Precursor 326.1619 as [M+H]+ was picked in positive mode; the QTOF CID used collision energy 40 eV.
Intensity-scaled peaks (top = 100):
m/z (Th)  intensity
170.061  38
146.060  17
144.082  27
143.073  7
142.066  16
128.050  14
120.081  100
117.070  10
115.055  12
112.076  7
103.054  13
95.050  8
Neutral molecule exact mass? 325.1539
Identify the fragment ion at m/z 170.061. C11H8NO+
Lost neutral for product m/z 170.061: C6H12N4O
Write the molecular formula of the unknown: C17H19N5O2
Calc. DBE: 11
Structure, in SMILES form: CC(NC(=O)C1=CCCC1)c1ccc(-n2cc(C(N)=O)nn2)cc1
Identify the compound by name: 1-(4-{1-[(cyclopent-1-en-1-yl)formamido]ethyl}phenyl)-1H-1,2,3-triazole-4-carboxamide
